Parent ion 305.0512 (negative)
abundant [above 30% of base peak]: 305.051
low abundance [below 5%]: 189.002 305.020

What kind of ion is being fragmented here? [M-H]-. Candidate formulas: C9H16F2O7S (0.0 ppm), C13H11FN4O2S (-0.6 ppm), C11H13F2N2O4P (+1.2 ppm), C17H16Cl2O (+2.1 ppm), C8H12ClFN8S (+2.1 ppm); 37 CHNOPSFCl formulas within 5 ppm. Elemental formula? C13H11FN4O2S. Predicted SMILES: Cc1cc(S(=O)(=O)Nc2cccn3cnnc23)ccc1F. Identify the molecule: 4-FLUORO-3-METHYL-N-{[1,2,4]TRIAZOLO[4,3-A]PYRIDIN-8-YL}BENZENE-1-SULFONAMIDE. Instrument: Orbitrap ID-X. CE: NCE 20%.
